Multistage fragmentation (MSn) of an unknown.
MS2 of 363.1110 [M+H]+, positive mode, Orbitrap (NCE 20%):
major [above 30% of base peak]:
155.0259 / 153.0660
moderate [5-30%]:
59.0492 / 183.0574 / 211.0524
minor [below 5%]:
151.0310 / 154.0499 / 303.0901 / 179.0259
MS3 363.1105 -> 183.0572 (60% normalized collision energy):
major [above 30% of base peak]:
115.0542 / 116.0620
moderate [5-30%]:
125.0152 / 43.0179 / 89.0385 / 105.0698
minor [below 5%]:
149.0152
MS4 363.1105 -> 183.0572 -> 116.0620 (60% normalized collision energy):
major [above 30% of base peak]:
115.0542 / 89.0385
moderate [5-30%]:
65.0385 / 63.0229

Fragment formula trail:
C18H20ClN2O4+ -(C8H8N2O3)-> C10H12ClO+ -(CH4ClO)-> C9H8+
{"formula": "C18H19ClN2O4", "smiles": "CCC(NC(=O)c1cc(C2CC2)on1)(C(=O)OC)c1ccc(Cl)cc1", "name": "methyl 2-(4-chlorophenyl)-2-[(5-cyclopropyl-1,2-oxazol-3-yl)formamido]butanoate"}
